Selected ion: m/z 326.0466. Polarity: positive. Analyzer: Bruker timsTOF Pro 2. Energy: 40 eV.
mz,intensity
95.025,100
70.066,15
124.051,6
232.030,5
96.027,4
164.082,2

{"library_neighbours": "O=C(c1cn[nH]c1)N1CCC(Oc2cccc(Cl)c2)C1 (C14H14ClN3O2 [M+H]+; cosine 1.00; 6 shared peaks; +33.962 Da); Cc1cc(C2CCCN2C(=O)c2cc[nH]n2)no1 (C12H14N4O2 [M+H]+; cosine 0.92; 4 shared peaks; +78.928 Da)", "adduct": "[M+H]+", "formula": "C14H13Cl2N3O2", "smiles": "O=C(c1cn[nH]c1)N1CCC(Oc2ccc(Cl)c(Cl)c2)C1"}
